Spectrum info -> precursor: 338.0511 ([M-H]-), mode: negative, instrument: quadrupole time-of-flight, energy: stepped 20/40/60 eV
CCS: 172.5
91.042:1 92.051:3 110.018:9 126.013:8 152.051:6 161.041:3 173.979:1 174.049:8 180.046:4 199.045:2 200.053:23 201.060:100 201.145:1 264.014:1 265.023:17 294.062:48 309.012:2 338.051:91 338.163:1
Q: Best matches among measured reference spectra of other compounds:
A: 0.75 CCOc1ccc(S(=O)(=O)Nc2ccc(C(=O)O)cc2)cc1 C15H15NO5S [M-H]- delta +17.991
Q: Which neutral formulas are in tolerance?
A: C15H14FNO5S (+2.1 ppm), C17H16Cl2FNO (-2.7 ppm), C11H8ClF2N9 (+7.2 ppm), C8H19FNO8PS (+9.1 ppm); 99 CHNOPSFCl formulas within 10 ppm
Q: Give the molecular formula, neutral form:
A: C15H14FNO5S
Q: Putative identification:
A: 2-(3-ethoxy-4-fluorobenzenesulfonamido)benzoic acid
Q: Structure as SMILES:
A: CCOc1cc(S(=O)(=O)Nc2ccccc2C(=O)O)ccc1F
